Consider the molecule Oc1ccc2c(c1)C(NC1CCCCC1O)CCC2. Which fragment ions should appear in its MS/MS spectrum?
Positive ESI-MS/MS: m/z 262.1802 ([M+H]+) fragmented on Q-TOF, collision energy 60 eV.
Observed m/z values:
[(77.0390;27) | (79.0548;13) | (81.0705;4) | (91.0545;50) | (103.0545;8) | (104.0619;6) | (107.0495;100) | (115.0545;4) | (117.0702;8) | (119.0858;13) | (127.0547;10) | (128.0623;13) | (131.0494;34) | (132.0572;52) | (145.0654;3) | (147.0808;19)]
